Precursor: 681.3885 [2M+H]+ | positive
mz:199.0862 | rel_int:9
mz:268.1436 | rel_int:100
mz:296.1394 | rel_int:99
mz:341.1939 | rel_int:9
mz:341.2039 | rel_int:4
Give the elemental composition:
C19H24N4O2
Formula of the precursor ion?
C38H49N8O4+
Formula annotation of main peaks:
296.1394 C17H18N3O2+; 268.1436 C16H18N3O+; 199.0862 C12H11N2O+
Suggested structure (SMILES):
Cc1cccc(-c2nc(C(=O)N3CCCC3C(=O)N(C)C)c(C)[nH]2)c1
MS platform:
Bruker timsTOF Pro 2
Which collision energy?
40 eV
Collision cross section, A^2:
249.7
